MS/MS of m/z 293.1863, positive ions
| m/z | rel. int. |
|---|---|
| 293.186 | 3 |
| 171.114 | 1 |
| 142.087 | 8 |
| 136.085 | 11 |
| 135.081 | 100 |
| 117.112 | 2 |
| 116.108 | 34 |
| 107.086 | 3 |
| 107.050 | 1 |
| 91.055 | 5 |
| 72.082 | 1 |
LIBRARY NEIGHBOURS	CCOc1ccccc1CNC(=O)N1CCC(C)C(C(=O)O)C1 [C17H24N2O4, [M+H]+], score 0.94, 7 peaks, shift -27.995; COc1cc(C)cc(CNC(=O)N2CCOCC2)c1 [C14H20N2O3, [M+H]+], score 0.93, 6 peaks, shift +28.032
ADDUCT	[M+H]+
NEUTRAL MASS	292.1787
FORMULA	C16H24N2O3
PRECURSOR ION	C16H25N2O3+
RDBE	6
SMILES	CCOc1ccccc1CNC(=O)N1CCCOC(C)C1
INSTRUMENT	Bruker timsTOF Pro 2
COLLISION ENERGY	20 eV
CCS	170.1
